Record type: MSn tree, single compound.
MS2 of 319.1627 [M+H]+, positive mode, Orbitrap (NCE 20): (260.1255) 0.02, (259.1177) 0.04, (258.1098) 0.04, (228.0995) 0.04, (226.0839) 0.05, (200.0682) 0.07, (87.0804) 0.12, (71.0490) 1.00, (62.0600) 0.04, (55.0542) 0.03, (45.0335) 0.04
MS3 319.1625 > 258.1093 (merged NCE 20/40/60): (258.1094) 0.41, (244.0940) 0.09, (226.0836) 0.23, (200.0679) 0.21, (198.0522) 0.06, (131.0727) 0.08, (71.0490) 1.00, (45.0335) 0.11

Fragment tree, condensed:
C15H22F3N2O2+ -(C2H7NO)-> C13H15F3NO+
FORMULA	C15H21F3N2O2
NAME	fluvoxamine
SMILES	c1cc(C(F)(F)F)ccc1C(CCCCOC)=NOCCN
